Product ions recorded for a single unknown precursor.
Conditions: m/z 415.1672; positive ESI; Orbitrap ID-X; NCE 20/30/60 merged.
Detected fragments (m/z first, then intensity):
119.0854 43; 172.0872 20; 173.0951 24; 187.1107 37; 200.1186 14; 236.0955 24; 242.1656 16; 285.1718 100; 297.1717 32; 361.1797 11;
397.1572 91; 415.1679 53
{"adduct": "[M+H]+", "neutral_mass": "414.1589", "precursor_ion": "C19H29Cl2N4O2+", "fragments": "397.1572 C19H27Cl2N4O+; 361.1797 C19H26ClN4O+; 297.1717 C17H21N4O+; 285.1718 C16H21N4O+; 242.1656 C15H20N3+; 236.0955 C12H15ClN3+; 200.1186 C12H14N3+; 172.0872 C10H10N3+", "neutral_losses": "H2O (water) to 397.1572", "formula": "C19H28Cl2N4O2", "rdbe": "7", "groups": "amide; aniline nitrogen; benzene ring; imidazole", "smiles": "Cn1c(CCCCCCC(=O)NO)nc2cc(N(CCCl)CCCl)ccc21", "name": "Tinostamustine"}
